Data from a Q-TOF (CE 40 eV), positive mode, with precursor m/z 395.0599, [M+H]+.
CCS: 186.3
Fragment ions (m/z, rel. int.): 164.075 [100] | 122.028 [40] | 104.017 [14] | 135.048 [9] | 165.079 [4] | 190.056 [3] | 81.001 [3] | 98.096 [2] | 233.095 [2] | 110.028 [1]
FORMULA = C15H20Cl2N2O4S
SMILES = CC1CCN(C(=O)NCCOc2ccc(Cl)c(Cl)c2)CCS1(=O)=O
